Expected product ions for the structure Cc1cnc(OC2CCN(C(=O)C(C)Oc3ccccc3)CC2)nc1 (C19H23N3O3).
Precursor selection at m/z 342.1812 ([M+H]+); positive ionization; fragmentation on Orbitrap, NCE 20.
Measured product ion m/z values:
(56.0493,3)
(82.0649,7)
(84.0805,34)
(110.0962,5)
(111.0550,25)
(121.0646,12)
(138.0911,3)
(139.0990,2)
(162.0911,8)
(178.0861,5)
(190.0860,6)
(204.1380,2)
(230.1175,5)
(232.1331,100)
(342.1796,3)
